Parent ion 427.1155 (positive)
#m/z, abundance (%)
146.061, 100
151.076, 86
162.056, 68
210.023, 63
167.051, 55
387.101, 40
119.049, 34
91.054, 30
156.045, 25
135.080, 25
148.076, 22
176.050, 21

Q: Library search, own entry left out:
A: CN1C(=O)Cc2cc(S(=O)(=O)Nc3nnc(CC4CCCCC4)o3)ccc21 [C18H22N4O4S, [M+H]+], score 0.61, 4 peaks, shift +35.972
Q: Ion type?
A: [M+H]+
Q: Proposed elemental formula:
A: C19H20F2N2O5S
Q: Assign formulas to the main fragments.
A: 167.051 C9H8FO2+, 148.076 C9H10NO+, 135.080 C9H11O+, 119.049 C8H7O+, 91.054 C7H7+
Q: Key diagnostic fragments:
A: 91.054 = benzyl/tropylium
Q: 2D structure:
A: COc1cc(CCNS(=O)(=O)c2ccc3c(c2)CCC(=O)N3)ccc1OC(F)F
Q: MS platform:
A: Bruker timsTOF Pro 2
Q: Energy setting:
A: 40 eV
Q: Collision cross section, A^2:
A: 185.6
